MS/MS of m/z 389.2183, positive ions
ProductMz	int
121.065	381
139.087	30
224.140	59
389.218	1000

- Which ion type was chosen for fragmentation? [M+H]+
- Which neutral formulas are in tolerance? C20H28N4O4 (-0.1 ppm), C16H35F2N2O2PS (-3.8 ppm), C17H35ClF2N2OS (-4.2 ppm); 37 CHNOPSFCl formulas within 5 ppm
- What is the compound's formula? C20H28N4O4
- Proposed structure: COc1ccc(CNC(=O)CN2CCC(N3C(=O)OC4CNCC43)CC2)cc1
- Which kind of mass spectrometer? Orbitrap ID-X
- Which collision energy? NCE 15%
